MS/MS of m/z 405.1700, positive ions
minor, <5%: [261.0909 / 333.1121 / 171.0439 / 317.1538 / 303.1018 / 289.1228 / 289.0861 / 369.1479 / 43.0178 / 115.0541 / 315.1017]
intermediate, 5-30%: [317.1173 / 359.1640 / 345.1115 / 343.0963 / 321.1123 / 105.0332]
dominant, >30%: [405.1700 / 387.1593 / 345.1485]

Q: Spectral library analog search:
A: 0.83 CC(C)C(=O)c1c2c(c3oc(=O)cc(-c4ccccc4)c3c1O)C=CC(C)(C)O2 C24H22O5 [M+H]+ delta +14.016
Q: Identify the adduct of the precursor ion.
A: [M+H]+
Q: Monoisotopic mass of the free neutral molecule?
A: 404.1624
Q: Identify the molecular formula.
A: C25H24O5
Q: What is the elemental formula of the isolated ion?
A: C25H25O5+
Q: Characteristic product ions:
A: 105.0332 = benzoyl
Q: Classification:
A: Prenylated neoflavonoids
Q: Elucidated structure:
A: CCC(C)C(=O)c1c2c(c3oc(=O)cc(-c4ccccc4)c3c1O)C=CC(C)(C)O2
Q: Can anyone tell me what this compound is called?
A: MAB5
Q: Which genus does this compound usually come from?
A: Mammea
Q: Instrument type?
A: Orbitrap ID-X, MSn scans merged into one pseudo-MS2
Q: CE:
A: merged NCE 20/30/40/60
